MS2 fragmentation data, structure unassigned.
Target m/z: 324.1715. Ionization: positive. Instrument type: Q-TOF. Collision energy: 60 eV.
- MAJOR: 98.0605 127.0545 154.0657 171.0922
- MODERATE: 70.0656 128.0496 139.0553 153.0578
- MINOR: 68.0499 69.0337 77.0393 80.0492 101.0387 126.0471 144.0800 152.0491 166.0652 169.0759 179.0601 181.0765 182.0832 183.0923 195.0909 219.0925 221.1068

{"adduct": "[M+H]+", "formula": "C19H21N3O2", "groups": "amide; benzene ring; pyridine; pyrrolidine", "smiles": "CCC(=O)N1CCC(C(=O)Nc2ncccc2-c2ccccc2)C1", "name": "N-(3-phenylpyridin-2-yl)-1-propanoylpyrrolidine-3-carboxamide"}
